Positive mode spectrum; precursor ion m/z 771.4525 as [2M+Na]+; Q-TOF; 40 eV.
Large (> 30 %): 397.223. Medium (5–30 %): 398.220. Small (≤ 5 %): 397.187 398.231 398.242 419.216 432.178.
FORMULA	C20H30N4O3
PRECURSOR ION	C40H60N8NaO6+
